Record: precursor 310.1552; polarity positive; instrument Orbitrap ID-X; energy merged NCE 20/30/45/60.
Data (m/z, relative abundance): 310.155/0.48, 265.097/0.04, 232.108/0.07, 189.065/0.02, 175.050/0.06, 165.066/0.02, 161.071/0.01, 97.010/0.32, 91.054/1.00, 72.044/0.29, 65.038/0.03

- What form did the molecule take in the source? [M+H]+
- What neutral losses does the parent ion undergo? C2H7N (dimethylamine or ethylamine) to 265.097, C6H6 (benzene) to 232.108
- Suggest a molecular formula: C18H19N3O2
- SMILES: Cc1nc2c(O)cc(C(=O)N(C)C)cc2n1Cc1ccccc1
